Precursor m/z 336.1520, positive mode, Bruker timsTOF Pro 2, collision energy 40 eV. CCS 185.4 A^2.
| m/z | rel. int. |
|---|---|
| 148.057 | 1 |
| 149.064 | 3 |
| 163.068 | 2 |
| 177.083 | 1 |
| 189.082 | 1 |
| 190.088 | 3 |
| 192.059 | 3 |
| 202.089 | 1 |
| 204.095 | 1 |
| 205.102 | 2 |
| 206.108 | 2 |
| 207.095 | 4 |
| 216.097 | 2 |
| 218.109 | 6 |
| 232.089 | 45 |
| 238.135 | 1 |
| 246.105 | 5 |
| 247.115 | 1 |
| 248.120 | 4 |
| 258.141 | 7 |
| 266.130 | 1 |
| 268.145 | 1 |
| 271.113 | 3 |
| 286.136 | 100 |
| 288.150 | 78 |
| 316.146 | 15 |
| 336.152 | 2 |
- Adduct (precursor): [M+H]+
- Molecular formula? C17H19F2N3O2
- What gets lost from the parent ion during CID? FH (hydrogen fluoride) to 316.146
- What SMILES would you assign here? Cc1cc(C)n(-c2ccc(NC(=O)C3(F)CCOCC3)cc2F)n1
